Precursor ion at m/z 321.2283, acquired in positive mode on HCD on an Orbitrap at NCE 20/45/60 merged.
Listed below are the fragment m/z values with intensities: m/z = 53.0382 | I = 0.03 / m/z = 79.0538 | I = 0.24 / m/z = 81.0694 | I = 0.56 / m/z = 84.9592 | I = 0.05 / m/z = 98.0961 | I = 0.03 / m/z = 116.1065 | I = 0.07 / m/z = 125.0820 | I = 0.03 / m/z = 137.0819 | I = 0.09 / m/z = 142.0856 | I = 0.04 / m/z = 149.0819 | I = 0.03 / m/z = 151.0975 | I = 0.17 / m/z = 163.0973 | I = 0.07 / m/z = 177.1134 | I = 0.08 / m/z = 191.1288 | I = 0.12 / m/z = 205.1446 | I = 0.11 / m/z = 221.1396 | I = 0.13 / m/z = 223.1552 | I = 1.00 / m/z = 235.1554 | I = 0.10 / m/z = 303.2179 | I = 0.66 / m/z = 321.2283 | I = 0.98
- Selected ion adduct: [M+H]+
- Neutral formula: C17H28N4O2
- Precursor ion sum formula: C17H29N4O2+
- What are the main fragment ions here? 303.2179 C17H27N4O+; 223.1552 C11H19N4O+; 221.1396 C11H17N4O+; 205.1446 C11H17N4+; 191.1288 C10H15N4+; 151.0975 C7H11N4+; 81.0694 C6H9+; 79.0538 C6H7+
- Losses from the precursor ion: H2O (water) to 303.2179
- Deduced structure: CN(CC1(O)CCCC1)c1cc(N2CCCC(CO)C2)ncn1
